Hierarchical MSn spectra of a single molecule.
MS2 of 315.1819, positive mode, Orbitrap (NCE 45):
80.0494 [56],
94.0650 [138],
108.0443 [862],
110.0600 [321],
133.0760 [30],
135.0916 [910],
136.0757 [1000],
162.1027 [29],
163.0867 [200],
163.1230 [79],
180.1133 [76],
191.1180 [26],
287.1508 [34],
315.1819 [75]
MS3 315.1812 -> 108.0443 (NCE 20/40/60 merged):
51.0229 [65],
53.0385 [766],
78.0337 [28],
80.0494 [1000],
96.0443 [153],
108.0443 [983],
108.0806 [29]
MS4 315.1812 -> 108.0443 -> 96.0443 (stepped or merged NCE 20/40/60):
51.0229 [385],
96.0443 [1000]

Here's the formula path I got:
C17H23N4O2+ -(C11H17N3O)-> C6H6NO+ -(C)-> C5H6NO+
adduct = [M+H]+
formula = C17H22N4O2
smiles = CCOc1ncccc1CNC(=O)C1CCc2nc(C)[nH]c2C1
